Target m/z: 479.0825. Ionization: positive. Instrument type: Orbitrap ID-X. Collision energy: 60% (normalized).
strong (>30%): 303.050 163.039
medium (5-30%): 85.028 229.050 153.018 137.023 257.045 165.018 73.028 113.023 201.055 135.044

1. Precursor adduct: [M+H]+
2. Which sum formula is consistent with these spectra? C21H18O13
3. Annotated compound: quercetin 3-O-glucuronide
4. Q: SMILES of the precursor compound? O=C(O)C1OC(Oc2c(-c3ccc(O)c(O)c3)oc3cc(O)cc(O)c3c2=O)C(O)C(O)C1O
5. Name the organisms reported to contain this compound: Vitis vinifera, Betula pendula and others
